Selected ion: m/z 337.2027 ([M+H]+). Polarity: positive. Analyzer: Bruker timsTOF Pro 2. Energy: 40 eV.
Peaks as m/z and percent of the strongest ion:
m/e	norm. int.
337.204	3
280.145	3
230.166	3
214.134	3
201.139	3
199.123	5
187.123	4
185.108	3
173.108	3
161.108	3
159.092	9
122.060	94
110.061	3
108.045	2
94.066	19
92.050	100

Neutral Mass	336.1950
Precursor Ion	C20H25N4O+
Fragments	199.123 C13H15N2+, 159.092 C10H11N2+, 122.060 C7H8NO+, 94.066 C6H8N+, 92.050 C6H6N+
Formula	C20H24N4O
Rdbe	11
Groups	methoxy; tertiary amine; benzene ring; pyridine; piperidine; imidazole
Smiles	COc1ncccc1CN1CCCC(c2nc3cc(C)ccc3[nH]2)C1
Name	2-{1-[(2-methoxypyridin-3-yl)methyl]piperidin-3-yl}-5-methyl-1H-1,3-benzodiazole
